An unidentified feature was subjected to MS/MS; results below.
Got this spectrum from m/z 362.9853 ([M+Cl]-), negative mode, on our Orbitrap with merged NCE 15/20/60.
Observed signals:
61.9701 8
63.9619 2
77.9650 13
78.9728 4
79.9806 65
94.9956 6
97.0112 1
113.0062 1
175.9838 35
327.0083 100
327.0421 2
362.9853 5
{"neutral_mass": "328.0163", "fragments": "327.0083 C10H10F3N2O3S2-; 175.9838 C5H6NO2S2-; 79.9806 H2NO2S-; 77.9650 NO2S-; 61.9701 NOS-", "neutral_losses": "ClH (hydrogen chloride) to 327.0083", "formula": "C10H11F3N2O3S2", "groups": "amide, sulfonamide, thiophene, trifluoromethyl", "smiles": "NS(=O)(=O)c1ccc(CC(=O)NC2(C(F)(F)F)CC2)s1"}
